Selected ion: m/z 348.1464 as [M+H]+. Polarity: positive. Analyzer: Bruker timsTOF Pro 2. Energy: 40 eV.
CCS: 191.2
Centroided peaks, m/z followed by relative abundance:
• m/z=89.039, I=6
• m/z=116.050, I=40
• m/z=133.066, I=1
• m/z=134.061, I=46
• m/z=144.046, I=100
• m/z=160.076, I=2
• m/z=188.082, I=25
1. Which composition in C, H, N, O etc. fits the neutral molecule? C19H17N5O2
2. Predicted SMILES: c1ccc(C(=O)NCc2n[nH]c(-c3ccc(OC)cc3)n2)cc1CC#N
